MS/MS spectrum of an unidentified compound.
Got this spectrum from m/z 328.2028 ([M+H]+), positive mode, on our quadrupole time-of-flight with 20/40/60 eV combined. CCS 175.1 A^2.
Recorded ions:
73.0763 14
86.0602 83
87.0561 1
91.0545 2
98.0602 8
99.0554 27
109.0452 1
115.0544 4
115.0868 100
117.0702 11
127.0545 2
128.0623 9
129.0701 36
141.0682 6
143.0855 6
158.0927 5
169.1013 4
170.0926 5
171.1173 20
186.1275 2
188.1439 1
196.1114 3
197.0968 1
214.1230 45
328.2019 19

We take [M+H]+, so the intact neutral weighs 328.2028 - 1.0073 = 327.1955 Da.
We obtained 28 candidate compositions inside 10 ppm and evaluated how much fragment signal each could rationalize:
C10H27FN7O2P +2.2 ppm, 79%
C19H25N3O2 +2.6 ppm, 96%
C9H23F2N9O2 +3.8 ppm, 83%
C12H22FN9O +7.3 ppm, 89%
Chosen: C19H25N3O2. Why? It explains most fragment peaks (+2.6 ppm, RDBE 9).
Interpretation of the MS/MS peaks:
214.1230 C14H16NO+, loss of C5H10N2O
171.1173 C13H15+, loss of C6H11N3O2
129.0701 C10H9+, loss of C9H17N3O2
128.0623 C10H8+, loss of C9H18N3O2
117.0702 C9H9+, loss of C10H17N3O2
115.0868 C5H11N2O+, loss of C14H15NO
99.0554 C4H7N2O+, loss of C15H19NO
86.0602 C4H8NO+, loss of C15H18N2O
73.0763 C3H9N2+, loss of C16H17NO2
These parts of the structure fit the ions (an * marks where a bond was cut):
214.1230 *C(=O)NCC1CC12CCCc1ccccc12
171.1173 *CC1CC12CCCc1ccccc12
129.0701 *C1(*)CCCc2ccccc21
128.0623 *C1(*)CCCc2ccccc21
The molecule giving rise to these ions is O=C1CCN(C(=O)NCC2CC23CCCc2ccccc23)CCN1 (C19H25N3O2).
